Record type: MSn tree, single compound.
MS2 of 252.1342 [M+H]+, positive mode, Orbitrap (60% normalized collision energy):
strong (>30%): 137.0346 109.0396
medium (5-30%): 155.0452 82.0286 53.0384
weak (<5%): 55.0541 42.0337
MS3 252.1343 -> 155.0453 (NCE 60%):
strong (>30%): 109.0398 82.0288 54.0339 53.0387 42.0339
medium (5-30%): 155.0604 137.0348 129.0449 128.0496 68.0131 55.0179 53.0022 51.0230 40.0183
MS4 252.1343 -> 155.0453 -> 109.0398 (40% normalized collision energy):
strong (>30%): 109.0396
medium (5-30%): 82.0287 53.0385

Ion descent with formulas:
C12H18N3O3+ -(C6H11N)-> C6H7N2O3+ -(CH2O2)-> C5H5N2O+
formula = C12H17N3O3
smiles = CC1CCN(C(=O)c2c(C(=O)O)cnn2C)CC1
